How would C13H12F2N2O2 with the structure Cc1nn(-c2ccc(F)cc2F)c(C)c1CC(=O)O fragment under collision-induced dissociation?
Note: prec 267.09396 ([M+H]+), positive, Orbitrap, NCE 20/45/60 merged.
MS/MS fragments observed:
peakList <- data.frame(x = c(267.09366, 221.08831, 180.06174, 179.05404, 166.04607, 160.05552, 154.04600, 133.04462),
  RelativeIntensity = c(100, 95, 24, 7, 7, 5, 23, 23),
  ann = c("C13H13F2N2O2+", "C12H11F2N2+", NA, NA, NA, NA, NA, NA))
